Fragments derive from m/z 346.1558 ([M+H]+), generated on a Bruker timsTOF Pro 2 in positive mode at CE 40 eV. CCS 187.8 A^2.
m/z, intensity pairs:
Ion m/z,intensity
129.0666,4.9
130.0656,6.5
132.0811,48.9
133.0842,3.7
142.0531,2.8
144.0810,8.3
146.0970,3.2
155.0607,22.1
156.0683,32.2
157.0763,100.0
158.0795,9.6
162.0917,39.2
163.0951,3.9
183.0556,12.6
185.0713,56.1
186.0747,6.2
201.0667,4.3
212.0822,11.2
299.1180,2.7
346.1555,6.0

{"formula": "C21H19N3O2", "groups": "amide; alcohol; benzene ring; pyridine", "smiles": "O=C(c1cncc(-c2ccccn2)c1)N1CCc2ccccc2C1CO"}
